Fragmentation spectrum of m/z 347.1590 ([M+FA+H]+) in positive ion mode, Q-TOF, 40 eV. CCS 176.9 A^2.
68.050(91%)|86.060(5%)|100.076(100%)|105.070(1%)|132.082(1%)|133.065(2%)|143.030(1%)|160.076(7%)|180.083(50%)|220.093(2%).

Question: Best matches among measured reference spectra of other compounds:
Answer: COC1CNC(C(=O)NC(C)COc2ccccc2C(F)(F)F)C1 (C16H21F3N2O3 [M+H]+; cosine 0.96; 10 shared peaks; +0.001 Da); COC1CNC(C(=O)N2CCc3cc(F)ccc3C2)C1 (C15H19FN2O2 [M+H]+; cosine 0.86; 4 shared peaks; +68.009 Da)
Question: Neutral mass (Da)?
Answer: 300.1474
Question: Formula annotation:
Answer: C17H20N2O3
Question: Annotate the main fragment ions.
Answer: 100.076 C5H10NO+, 86.060 C4H8NO+, 68.050 C4H6N+
Question: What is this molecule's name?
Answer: 3-[1-(1H-indole-4-carbonyl)piperidin-3-yl]propanoic acid
Question: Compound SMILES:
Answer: O=C(O)CCC1CCCN(C(=O)c2cccc3[nH]ccc23)C1
